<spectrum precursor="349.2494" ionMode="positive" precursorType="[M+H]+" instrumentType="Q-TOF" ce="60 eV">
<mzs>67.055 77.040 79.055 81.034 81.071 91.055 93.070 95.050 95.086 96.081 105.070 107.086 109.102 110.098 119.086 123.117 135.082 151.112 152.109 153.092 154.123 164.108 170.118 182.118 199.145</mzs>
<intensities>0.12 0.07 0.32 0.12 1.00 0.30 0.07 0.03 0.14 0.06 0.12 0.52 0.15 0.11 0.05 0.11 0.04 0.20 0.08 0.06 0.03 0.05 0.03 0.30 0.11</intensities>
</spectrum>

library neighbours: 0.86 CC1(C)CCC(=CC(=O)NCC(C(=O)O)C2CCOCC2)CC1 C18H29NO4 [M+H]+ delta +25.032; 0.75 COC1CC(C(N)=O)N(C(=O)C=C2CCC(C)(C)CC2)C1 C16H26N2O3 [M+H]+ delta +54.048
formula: C20H32N2O3
fragments: 107.086 C8H11+; 81.071 C6H9+; 79.055 C6H7+
groups: amide; piperidine
smiles: C1CC(C)(C)CCC1=CC(=O)N1CCC(C2OCCC2C(N)=O)CC1
